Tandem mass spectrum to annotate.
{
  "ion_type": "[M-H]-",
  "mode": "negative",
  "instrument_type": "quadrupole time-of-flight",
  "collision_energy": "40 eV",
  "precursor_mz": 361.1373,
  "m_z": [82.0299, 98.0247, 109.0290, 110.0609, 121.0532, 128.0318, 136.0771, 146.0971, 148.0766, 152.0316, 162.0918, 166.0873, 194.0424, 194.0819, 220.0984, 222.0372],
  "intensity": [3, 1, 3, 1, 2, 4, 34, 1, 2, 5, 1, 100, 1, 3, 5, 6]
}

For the [M-H]- case the neutral comes to 361.1373 + 1.0073 = 362.1446 Da.
Mass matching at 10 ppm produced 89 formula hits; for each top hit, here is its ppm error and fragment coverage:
C19H20F2N2O3 +1.0 ppm, 100%
C14H18N8O4 -1.4 ppm, 100%
C13H22N4O8 +2.2 ppm, 100%
Fragments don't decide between C19H20F2N2O3 and C14H18N8O4 here. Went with C19H20F2N2O3 (+1.0 ppm, RDBE 10).
Working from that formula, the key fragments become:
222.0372 C11H6F2NO2-, loss of C8H13NO
220.0984 C12H14NO3-, loss of C7H5F2N
166.0873 C9H12NO2-, loss of C10H7F2NO
152.0316 C8H4F2N-, loss of C11H15NO3
136.0771 C8H10NO-, loss of C11H9F2NO2
Suggested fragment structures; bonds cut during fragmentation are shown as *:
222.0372 *C(=O)C1CC(=O)N(c2ccc(F)c(F)c2)C1
220.0984 *C(=O)CC(*)C(=O)NC(C#C)C1CCOCC1
166.0873 *C(=O)NC(C#C)C1CCOCC1
136.0771 *NC(C#C)C1CCOCC1
Assigned: 1-(3,4-difluorophenyl)-N-[1-(oxan-4-yl)prop-2-yn-1-yl]-5-oxopyrrolidine-3-carboxamide / C19H20F2N2O3 / C#CC(NC(=O)C1CC(=O)N(c2ccc(F)c(F)c2)C1)C1CCOCC1
